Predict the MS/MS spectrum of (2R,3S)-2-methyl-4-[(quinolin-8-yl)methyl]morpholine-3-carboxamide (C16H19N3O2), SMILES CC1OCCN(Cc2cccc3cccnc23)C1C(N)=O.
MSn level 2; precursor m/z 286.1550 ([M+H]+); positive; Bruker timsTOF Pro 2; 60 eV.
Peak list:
strong (>30%): 115.0546 141.0578 [C10H7N+] 142.0656 [C10H8N+]
medium (5-30%): 116.0508
weak (<5%): 84.0444 [C4H6NO+] 89.0387 99.0681 [C5H9NO+] 140.0497 [C10H6N+]
Collision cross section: 159.7
